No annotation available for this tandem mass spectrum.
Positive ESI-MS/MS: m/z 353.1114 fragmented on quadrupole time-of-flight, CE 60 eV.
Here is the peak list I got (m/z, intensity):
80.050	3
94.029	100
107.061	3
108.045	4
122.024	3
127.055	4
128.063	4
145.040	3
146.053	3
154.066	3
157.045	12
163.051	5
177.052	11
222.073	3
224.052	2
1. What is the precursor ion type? [M+H]+
2. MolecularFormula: C17H15F3N2O3
3. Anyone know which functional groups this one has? amide; alcohol; benzene ring; pyridine; pyrrolidine; trifluoromethyl
4. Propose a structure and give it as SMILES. O=C(c1cccc(=O)[nH]1)N1CC(O)CC1c1ccccc1C(F)(F)F
5. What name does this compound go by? 6-{4-hydroxy-2-[2-(trifluoromethyl)phenyl]pyrrolidine-1-carbonyl}-1,2-dihydropyridin-2-one
